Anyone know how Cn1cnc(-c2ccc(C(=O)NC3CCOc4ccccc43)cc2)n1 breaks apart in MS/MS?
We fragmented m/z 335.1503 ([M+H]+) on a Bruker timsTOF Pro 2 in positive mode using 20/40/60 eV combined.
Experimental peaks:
77.040 0.04 C6H5+
103.056 0.02 C8H7+
104.051 0.09 C7H6N+
105.071 0.17 C8H9+
119.062 0.02
133.066 0.35 C9H9O+
158.072 0.09 C9H8N3+
160.088 0.44 C9H10N3+
186.068 0.16 C10H8N3O+
203.094 0.30 C10H11N4O+
335.151 1.00 C19H19N4O2+
Ion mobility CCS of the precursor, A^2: 195.9
